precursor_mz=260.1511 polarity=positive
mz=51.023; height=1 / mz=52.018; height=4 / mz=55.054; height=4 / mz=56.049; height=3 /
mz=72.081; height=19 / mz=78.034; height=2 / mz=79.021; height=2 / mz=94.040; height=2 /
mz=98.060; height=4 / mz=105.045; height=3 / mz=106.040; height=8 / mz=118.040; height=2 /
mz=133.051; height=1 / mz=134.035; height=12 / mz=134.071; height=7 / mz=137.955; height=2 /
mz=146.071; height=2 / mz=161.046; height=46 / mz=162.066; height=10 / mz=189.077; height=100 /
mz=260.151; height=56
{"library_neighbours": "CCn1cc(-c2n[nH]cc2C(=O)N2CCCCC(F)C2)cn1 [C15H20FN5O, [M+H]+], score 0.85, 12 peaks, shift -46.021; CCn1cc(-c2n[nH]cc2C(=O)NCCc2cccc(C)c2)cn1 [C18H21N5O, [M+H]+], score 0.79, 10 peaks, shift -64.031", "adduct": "[M+H]+", "candidate_formulas": "C13H17N5O (+2.0 ppm), C10H18FN5O2 (-2.4 ppm), C13H25NS2 (+3.8 ppm), C11H22N3O2P (-4.4 ppm)", "formula": "C13H17N5O", "groups": "amide; pyrrolidine; pyrazole", "smiles": "n1(CC)cc(-c2[nH]ncc2C(=O)N2CCCC2)cn1", "instrument": "Orbitrap ID-X, MSn scans merged into one pseudo-MS2", "collision_energy": "merged NCE 20/30/40/60"}
